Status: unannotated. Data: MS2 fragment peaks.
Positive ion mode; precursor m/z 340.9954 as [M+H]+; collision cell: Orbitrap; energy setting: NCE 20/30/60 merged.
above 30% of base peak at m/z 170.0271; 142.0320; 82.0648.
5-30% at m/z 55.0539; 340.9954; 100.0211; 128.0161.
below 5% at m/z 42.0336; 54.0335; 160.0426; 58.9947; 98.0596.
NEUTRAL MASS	339.9881
PRECURSOR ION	C13H14BrN2O2S+
FRAGMENTS	170.0271 C7H8NO2S+, 142.0320 C6H8NOS+, 100.0211 C4H6NS+
FORMULA	C13H13BrN2O2S
SMILES	Cc1nc(SCC(=O)Nc2ccccc2Br)oc1C
